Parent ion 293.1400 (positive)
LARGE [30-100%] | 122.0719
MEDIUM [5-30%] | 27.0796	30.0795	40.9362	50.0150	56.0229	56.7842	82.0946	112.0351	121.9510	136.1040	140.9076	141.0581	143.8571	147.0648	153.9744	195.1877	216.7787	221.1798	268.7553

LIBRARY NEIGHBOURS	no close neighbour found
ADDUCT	[M+H]+
NEUTRAL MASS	292.1324
CANDIDATE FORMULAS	C17H16N4O (+1.1 ppm), C17H24S2 (+2.7 ppm), C10H21N4O4P (+9.2 ppm); 23 CHNOPSFCl formulas within 10 ppm
FORMULA	C17H16N4O
PRECURSOR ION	C17H17N4O+
GROUPS	amide; benzene ring; pyrimidine
SMILES	c1cccc2cccc(NC(=O)CN(C)c3ncccn3)c12
INSTRUMENT	Bruker timsTOF Pro 2
COLLISION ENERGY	20/40/60 eV combined
CCS	241.5
